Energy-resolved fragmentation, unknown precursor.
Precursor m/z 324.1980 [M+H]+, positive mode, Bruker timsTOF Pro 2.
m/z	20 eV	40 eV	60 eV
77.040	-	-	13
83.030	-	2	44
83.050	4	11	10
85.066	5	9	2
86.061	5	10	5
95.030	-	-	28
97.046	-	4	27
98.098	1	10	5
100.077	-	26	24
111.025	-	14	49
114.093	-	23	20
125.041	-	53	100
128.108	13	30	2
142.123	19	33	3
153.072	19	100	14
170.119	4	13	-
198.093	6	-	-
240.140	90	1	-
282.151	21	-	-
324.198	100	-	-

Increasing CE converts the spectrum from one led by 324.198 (C18H27FNO3+) to one led by 125.041 (C7H6FO+).
Question: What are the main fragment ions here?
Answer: 282.151 C15H21FNO3+; 240.140 C13H19FNO2+; 170.119 C9H16NO2+; 153.072 C9H10FO+; 142.123 C8H16NO+; 128.108 C7H14NO+; 125.041 C7H6FO+; 114.093 C6H12NO+
Question: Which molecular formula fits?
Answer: C18H26FNO3
Question: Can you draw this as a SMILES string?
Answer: CCC(Oc1ccccc1F)C(=O)N(C(C)C)C1CCOCC1
